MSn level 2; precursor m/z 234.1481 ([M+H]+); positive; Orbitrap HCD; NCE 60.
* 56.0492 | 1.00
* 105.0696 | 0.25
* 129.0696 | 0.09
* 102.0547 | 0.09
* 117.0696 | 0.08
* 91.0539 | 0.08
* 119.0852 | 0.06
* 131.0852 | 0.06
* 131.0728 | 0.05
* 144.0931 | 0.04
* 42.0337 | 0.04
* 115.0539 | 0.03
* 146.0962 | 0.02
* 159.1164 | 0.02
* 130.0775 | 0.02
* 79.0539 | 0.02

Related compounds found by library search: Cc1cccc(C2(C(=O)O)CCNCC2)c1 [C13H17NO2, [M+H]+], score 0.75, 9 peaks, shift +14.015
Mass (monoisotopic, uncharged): 233.1416
Possible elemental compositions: C9H20ClN5 (+0.4 ppm), C14H19NO2 (-3.2 ppm), C7H16FN7O (+3.4 ppm)
Formula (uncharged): C14H19NO2
Give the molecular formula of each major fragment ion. 131.0852 C10H11+; 129.0696 C10H9+; 119.0852 C9H11+; 117.0696 C9H9+; 105.0696 C8H9+; 102.0547 C4H8NO2+; 91.0539 C7H7+; 56.0492 C3H6N+
What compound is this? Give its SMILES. Cc1ccccc1C1CC(C)N(CC(=O)O)C1
